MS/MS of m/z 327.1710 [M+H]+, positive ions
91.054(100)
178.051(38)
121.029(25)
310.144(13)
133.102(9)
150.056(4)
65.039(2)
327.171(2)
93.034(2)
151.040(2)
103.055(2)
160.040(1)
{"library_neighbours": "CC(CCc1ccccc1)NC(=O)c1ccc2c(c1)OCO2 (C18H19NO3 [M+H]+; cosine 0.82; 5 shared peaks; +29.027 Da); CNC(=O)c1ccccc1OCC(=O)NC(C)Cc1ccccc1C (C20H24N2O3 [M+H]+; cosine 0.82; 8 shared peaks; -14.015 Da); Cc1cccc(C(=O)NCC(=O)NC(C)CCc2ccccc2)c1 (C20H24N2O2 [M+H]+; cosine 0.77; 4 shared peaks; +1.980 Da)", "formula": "C19H22N2O3", "neutral_losses": "H3N (ammonia) to 310.144", "groups": "amide, benzene ring", "smiles": "CC(CCc1ccccc1)NC(=O)COc1ccccc1C(N)=O", "instrument": "Bruker timsTOF Pro 2", "collision_energy": "stepped 20/40/60 eV", "ccs": "175.7"}
